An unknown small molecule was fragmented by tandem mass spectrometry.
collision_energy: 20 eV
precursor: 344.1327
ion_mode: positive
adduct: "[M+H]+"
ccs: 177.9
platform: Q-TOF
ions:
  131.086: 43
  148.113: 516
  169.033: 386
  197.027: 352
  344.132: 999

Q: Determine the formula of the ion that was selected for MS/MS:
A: C19H22NO3S+
Q: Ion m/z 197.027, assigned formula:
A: C9H9O3S+
Q: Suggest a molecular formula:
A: C19H21NO3S
Q: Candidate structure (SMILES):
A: C(=O)(Cc1ccccc1S(C)(=O)=O)N1CCc2ccccc2C1C
Q: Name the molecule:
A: 2-(2-methanesulfonylphenyl)-1-(1-methyl-1,2,3,4-tetrahydroisoquinolin-2-yl)ethan-1-one
